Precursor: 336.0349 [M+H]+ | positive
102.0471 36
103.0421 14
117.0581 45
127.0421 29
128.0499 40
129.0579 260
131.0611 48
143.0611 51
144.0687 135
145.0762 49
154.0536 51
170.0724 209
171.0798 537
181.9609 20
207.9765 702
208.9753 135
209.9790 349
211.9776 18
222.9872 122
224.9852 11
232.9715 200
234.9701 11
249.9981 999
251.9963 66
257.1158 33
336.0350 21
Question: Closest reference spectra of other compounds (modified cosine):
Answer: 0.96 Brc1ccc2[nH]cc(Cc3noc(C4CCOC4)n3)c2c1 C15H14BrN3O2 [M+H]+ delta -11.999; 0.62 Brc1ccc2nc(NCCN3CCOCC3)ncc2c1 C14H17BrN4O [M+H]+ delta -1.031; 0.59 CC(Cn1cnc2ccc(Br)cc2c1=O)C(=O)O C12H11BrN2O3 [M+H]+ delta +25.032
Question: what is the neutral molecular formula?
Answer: C14H14BrN3O2
Question: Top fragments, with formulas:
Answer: 257.1158 C14H15N3O2+, 249.9981 C10H9BrN3+, 207.9765 C9H7BrN+, 170.0724 C10H8N3+, 129.0579 C9H7N+, 128.0499 C9H6N+, 117.0581 C8H7N+
Question: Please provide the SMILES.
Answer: COCCc1nc(Cc2c[nH]c3ccc(Br)cc23)no1
Question: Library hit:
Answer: 5-bromo-3-{[5-(2-methoxyethyl)-1,2,4-oxadiazol-3-yl]methyl}-1H-indole
Question: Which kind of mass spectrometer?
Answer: Bruker timsTOF Pro 2
Question: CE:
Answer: stepped 20/40/60 eV
Question: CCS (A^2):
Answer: 162.3
